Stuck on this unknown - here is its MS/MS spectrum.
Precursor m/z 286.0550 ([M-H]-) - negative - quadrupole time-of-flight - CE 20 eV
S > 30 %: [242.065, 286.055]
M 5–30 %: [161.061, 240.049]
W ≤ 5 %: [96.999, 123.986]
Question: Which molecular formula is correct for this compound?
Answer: C15H13NO3S
Question: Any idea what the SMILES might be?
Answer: O=C(Nc1sccc1C(=O)O)c1ccc2c(c1)CCC2
